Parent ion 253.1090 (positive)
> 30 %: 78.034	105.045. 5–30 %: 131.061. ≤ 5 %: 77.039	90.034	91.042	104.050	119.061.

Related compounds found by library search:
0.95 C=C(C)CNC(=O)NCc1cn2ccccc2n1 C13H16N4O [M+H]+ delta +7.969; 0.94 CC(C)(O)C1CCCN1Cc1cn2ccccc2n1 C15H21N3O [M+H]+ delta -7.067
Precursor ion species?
[M+H]+
Exact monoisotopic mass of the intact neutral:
252.1011
Formula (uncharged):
C14H12N4O
Elucidated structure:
O=C(NCc1cn2ccccc2n1)c1ccncc1
Any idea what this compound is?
N-({imidazo[1,2-a]pyridin-2-yl}methyl)pyridine-4-carboxamide
Instrument:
Bruker timsTOF Pro 2
Which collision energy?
60 eV
Collision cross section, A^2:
158.2
